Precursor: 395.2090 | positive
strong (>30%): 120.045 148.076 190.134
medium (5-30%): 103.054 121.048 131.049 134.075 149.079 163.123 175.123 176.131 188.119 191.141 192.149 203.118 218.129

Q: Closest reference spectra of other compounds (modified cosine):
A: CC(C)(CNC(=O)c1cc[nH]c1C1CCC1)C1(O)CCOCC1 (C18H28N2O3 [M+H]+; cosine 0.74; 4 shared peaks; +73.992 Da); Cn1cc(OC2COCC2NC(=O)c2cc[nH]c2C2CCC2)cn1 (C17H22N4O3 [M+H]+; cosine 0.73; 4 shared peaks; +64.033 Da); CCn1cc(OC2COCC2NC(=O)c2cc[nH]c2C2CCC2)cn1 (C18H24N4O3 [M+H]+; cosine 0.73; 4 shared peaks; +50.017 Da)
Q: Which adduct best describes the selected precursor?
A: [M+H]+
Q: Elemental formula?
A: C22H26N4O3
Q: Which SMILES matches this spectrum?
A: CC1Oc2ccccc2N(CC(=O)NCc2ccnc(N3CCCCC3)c2)C1=O
Q: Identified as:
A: 2-(2-methyl-3-oxo-3,4-dihydro-2H-1,4-benzoxazin-4-yl)-N-{[2-(piperidin-1-yl)pyridin-4-yl]methyl}acetamide
Q: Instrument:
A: Bruker timsTOF Pro 2
Q: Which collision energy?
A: 60 eV
Q: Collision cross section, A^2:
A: 195.8
